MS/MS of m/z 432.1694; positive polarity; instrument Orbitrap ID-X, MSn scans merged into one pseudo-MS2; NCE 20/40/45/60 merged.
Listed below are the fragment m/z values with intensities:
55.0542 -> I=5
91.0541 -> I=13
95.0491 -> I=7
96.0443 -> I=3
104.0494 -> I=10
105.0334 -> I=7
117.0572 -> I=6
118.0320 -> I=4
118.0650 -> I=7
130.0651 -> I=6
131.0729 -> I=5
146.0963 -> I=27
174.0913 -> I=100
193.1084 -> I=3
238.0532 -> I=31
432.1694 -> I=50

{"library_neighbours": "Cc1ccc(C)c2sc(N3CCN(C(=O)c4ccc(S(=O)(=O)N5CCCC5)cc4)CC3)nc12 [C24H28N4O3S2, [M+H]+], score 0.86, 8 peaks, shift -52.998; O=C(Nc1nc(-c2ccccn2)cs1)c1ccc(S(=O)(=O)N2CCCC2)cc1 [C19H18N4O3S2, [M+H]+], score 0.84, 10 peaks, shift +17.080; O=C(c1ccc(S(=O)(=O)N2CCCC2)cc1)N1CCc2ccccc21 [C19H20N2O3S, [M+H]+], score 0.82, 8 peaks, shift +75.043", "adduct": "[M+H]+", "candidate_formulas": "C20H25N5O4S (-1.4 ppm), C17H31F2NO5S2 (+2.2 ppm), C28H21N3O2 (-2.9 ppm), C24H17N9 (+3.3 ppm), C11H24F2N9O5P (+3.5 ppm); 82 CHNOPSFCl formulas within 5 ppm", "formula": "C20H25N5O4S", "fragments": "238.0532 C11H12NO3S+, 174.0913 C11H12NO+, 146.0963 C10H12N+", "groups": "amide; methoxy; sulfonamide; benzene ring; piperazine; pyrrolidine", "smiles": "C(=O)(c1ccc(S(=O)(=O)N2CCCC2)cc1)N1CCN(c2ccc(OC)nn2)CC1"}
